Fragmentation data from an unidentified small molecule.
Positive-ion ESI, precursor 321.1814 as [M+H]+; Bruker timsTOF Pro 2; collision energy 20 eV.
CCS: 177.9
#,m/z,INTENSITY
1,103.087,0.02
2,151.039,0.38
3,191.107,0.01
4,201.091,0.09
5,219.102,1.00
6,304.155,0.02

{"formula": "C17H24N2O4", "groups": "amide; methoxy; benzene ring", "smiles": "COc1ccc(C(=O)N(C)CCC(N)=O)c(OC2CCCC2)c1"}
